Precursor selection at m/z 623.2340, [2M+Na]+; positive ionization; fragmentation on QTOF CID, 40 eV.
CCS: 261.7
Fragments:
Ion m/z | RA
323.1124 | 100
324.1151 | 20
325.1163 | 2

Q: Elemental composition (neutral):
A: C15H16N4O3
